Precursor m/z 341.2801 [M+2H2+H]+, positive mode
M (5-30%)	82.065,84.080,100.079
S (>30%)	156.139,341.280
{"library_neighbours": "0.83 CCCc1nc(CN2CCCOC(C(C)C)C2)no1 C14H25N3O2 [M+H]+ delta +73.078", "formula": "C19H32N2O3", "fragments": "156.139 C9H18NO+, 84.080 C5H10N+, 82.065 C5H8N+", "diagnostic_ions": "84.080 = tetrahydropyridinium (piperidine type)", "name": "1'-[2-(3-methoxycyclohexyl)acetyl]-[1,4'-bipiperidin]-2-one", "smiles": "COC1CCCC(CC(=O)N2CCC(N3CCCCC3=O)CC2)C1", "instrument": "Bruker timsTOF Pro 2", "collision_energy": "stepped 20/40/60 eV", "ccs": "195.9"}
